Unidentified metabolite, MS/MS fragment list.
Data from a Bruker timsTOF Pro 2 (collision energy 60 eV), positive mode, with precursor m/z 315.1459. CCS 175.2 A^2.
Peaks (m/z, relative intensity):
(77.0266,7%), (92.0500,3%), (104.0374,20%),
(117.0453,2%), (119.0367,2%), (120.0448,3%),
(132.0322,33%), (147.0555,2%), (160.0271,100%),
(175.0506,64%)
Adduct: [M+H]+
Fragments: 175.0506 C9H7N2O2+, 160.0271 C8H4N2O2+, 132.0322 C7H4N2O+, 104.0374 C6H4N2+, 77.0266 C5H3N+
Formula: C16H18N4O3
Groups: amide, lactam, methoxy, pyridine, pyrazole
Smiles: COc1cccn2ncc(C(=O)N3CC(=O)N(CC4CC4)C3)c12
